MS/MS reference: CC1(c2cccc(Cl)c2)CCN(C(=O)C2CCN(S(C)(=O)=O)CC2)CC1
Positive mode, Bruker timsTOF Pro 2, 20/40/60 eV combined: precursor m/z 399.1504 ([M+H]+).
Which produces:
Dominant [30-100%] | 399.151, 210.105, 162.059, 84.081
Intermediate [5-30%] | 264.116, 190.054, 108.012, 82.065
Minor [0-5%] | 112.076, 98.097, 83.072
CCS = 195.2
